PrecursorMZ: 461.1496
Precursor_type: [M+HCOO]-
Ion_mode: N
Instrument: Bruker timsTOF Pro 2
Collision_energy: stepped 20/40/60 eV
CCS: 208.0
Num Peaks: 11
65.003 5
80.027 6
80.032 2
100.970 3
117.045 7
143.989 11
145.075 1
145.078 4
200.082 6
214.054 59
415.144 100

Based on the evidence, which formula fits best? C20H24N4O4S. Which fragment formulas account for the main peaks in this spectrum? 415.144 C20H23N4O4S-, 214.054 C9H12NO3S-, 200.082 C11H10N3O-, 145.078 C9H9N2-, 117.045 C7H5N2-. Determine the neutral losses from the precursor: CH2O2 (formic acid from the adduct) to 415.144. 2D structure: c1c(C(=O)NCc2nc3ccccc3n2CC)oc(C)c1S(=O)(=O)N1CCCC1.
